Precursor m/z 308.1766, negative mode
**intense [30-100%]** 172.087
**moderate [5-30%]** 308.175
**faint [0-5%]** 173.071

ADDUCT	[M-H]-
FORMULA	C19H23N3O
PRECURSOR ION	C19H22N3O-
GROUPS	amide; benzene ring
SMILES	Cc1nc2ccc(NC(=O)CC3CC4CCC3C4)cc2nc1C
INSTRUMENT	Orbitrap ID-X
COLLISION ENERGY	NCE 60%
